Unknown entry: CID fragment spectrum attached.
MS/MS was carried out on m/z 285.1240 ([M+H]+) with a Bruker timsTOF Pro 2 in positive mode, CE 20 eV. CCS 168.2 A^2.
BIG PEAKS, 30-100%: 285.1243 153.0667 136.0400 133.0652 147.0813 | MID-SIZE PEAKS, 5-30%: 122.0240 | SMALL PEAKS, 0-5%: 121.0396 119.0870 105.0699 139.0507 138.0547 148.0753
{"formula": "C16H16N2O3", "smiles": "COc1ncccc1C(=O)NC1CCOc2ccccc21", "name": "N-(3,4-dihydro-2H-1-benzopyran-4-yl)-2-methoxypyridine-3-carboxamide"}
